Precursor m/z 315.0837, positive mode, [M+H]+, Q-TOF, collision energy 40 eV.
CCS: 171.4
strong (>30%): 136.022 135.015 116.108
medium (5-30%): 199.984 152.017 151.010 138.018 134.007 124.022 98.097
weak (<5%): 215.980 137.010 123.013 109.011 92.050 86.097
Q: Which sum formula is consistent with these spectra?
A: C13H18N2O3S2
Q: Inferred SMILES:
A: CCCCN(CCO)S(=O)(=O)c1cnc2ccsc2c1
Q: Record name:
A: N-butyl-N-(2-hydroxyethyl)thieno[3,2-b]pyridine-6-sulfonamide
